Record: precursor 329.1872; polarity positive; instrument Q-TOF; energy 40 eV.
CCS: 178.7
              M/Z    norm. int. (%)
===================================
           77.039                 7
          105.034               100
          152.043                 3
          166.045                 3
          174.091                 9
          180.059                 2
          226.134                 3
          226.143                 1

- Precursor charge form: [M+H-NH3]+
- Give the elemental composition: C19H27N3O3
- Determine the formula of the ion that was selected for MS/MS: C19H25N2O3+
- Annotate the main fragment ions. 174.091 C11H12NO+, 105.034 C7H5O+, 77.039 C6H5+
- In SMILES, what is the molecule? NC(=O)C1(O)CCN(Cc2cccc(C(=O)N3CCCCC3)c2)CC1
